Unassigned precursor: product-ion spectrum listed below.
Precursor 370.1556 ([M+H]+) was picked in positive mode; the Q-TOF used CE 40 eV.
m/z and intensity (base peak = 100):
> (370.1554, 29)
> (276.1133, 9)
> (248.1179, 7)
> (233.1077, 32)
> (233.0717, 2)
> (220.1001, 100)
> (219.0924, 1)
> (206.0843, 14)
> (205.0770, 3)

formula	C23H19N3O2
smiles	O=C(NCCOc1ccccc1)c1cc(-c2ccncc2)nc2ccccc12
